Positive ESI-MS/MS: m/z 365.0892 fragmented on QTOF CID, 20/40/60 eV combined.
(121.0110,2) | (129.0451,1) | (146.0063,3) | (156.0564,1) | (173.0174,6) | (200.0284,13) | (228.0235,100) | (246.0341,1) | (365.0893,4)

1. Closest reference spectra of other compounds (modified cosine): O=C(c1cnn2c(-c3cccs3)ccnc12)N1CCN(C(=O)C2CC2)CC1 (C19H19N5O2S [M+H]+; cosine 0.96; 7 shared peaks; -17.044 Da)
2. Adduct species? [M+H]+
3. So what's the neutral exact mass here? 364.0806
4. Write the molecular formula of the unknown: C16H14F2N4O2S
5. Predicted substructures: amide, thiophene, pyrazole, pyrimidine
6. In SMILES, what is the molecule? O=C(c1cnn2c(-c3cccs3)ccnc12)N1CCOCC(F)(F)C1
7. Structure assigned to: 6,6-difluoro-4-[7-(thiophen-2-yl)pyrazolo[1,5-a]pyrimidine-3-carbonyl]-1,4-oxazepane
